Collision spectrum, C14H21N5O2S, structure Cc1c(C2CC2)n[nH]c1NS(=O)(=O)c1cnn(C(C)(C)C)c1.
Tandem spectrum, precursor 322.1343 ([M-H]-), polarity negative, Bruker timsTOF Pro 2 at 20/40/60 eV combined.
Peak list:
123.0930; 64 = C7H11N2- | 187.0547; 82 = C7H11N2O2S- | 322.1342; 100 = C14H20N5O2S-
